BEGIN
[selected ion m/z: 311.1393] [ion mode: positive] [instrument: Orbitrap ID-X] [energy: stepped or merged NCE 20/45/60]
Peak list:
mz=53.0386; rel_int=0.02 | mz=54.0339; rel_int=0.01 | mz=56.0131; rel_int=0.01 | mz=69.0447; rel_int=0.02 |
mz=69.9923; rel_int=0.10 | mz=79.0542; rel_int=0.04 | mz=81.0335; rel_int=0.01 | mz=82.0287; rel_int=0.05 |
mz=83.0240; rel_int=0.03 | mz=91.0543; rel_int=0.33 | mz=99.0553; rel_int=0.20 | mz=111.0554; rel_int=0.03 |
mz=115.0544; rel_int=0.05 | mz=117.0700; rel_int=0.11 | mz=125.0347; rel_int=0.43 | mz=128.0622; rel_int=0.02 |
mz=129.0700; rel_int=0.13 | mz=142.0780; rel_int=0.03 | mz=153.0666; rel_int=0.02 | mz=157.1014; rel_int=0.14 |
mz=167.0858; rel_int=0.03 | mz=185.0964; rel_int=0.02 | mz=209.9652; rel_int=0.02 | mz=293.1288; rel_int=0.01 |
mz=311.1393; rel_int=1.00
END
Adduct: [M+H]+
Precursor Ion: C18H19N2O3+
Fragments: 157.1014 C12H13+, 129.0700 C10H9+, 125.0347 C5H5N2O2+, 99.0553 C4H7N2O+, 91.0543 C7H7+
Formula: C18H18N2O3
Smiles: Cc1cc(N2C(=O)C3CCC(c4ccccc4)CC3C2=O)no1
